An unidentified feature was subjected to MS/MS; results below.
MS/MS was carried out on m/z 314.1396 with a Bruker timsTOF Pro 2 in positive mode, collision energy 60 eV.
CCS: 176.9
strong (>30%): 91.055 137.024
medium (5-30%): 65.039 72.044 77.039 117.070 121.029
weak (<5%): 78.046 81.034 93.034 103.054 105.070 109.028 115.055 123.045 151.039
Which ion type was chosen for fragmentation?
[M+H]+
Exercise: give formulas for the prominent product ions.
137.024 C7H5O3+; 121.029 C7H5O2+; 117.070 C9H9+; 93.034 C6H5O+; 91.055 C7H7+; 77.039 C6H5+; 72.044 C3H6NO+; 65.039 C5H5+
Fragment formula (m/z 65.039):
C5H5+
Empirical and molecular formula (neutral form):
C18H19NO4
Suggested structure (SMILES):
CC(CNC(=O)COc1ccc2c(c1)OCO2)c1ccccc1
What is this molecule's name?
2-(1,3-dioxaindan-5-yloxy)-N-(2-phenylpropyl)acetamide
